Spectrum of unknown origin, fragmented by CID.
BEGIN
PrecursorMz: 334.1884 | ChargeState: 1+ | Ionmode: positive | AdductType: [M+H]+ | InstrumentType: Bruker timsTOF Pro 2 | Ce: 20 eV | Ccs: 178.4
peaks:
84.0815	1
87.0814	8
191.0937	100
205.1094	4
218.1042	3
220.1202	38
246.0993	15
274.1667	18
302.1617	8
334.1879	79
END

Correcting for [M+H]+, the parent compound comes out at 334.1884 - 1.0073 = 333.1811 Da.
Within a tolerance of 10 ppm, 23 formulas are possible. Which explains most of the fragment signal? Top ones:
C14H28N3O4P -1.9 ppm, 100%
C15H28ClN3O3 -2.4 ppm, 100%
C16H23N5O3 +3.1 ppm, 100%
C16H31NO2S2 +4.5 ppm, 100%
Coverage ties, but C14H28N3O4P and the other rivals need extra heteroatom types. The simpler C16H23N5O3 is right (+3.1 ppm; RDBE 8).
Product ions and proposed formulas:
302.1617 C15H20N5O2+, loss of methanol (CH4O)
274.1667 C14H20N5O+, loss of C2H4O2
246.0993 C11H12N5O2+, loss of C5H12O
220.1202 C10H14N5O+, loss of C6H10O2
205.1094 C10H13N4O+, loss of C6H11NO2
191.0937 C9H11N4O+, loss of C7H13NO2
87.0814 C5H11O+, loss of C11H13N5O2
Give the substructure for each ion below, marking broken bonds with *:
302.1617 *C(C(=O)N1CC(C)(c2nnc(-c3cn(C)cn3)o2)C1)C(C)C
246.0993 *C(=O)N1CC(C)(c2nnc(-c3cn(C)cn3)o2)C1
220.1202 *N1CC(C)(c2nnc(-c3cn(C)cn3)o2)C1
205.1094 *CC(C)(C*)c1nnc(-c2cn(C)cn2)o1
The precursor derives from 2-methoxy-3-methyl-1-{3-methyl-3-[5-(1-methyl-1H-imidazol-4-yl)-1,3,4-oxadiazol-2-yl]azetidin-1-yl}butan-1-one (C16H23N5O3), SMILES COC(C(=O)N1CC(C)(c2nnc(-c3cn(C)cn3)o2)C1)C(C)C.
Stereochemistry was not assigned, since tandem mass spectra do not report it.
